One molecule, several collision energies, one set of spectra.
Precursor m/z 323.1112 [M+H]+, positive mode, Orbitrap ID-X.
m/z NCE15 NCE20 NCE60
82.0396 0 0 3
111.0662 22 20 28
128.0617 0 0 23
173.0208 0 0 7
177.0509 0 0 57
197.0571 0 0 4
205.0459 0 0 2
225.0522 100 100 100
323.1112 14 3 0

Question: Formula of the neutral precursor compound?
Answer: C15H13F3N4O
Question: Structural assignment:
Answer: C(F)(F)(F)c1cccc(-c2ccc(CNc3n[nH]c(C)n3)o2)c1
